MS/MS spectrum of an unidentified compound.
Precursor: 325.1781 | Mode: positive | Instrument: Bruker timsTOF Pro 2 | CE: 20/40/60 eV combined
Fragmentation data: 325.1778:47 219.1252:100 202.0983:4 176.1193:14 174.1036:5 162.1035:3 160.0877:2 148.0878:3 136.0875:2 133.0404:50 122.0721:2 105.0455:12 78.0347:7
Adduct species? [M+H]+
What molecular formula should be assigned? C17H20N6O
Structure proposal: Cn1cc(C#N)cc1C(=O)N1CCCC(c2n[nH]c(C3CC3)n2)C1
